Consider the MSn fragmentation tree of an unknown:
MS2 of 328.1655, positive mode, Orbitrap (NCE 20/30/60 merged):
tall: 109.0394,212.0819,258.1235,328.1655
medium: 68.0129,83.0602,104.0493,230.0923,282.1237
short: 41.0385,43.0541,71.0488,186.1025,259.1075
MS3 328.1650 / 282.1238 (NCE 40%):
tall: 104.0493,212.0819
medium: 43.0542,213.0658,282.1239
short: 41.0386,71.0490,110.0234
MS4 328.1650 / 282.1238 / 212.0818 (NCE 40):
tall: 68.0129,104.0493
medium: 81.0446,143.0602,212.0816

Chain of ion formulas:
C18H22N3O3+, minus C2H6O gives C16H16N3O2+, minus C4H6O gives C12H10N3O+
What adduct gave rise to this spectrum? [M+H]+
What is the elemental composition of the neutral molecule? C18H21N3O3
Structure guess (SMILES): CCOC(=O)c1c(C)nc(-c2ccccc2)nc1NC(=O)C(C)C
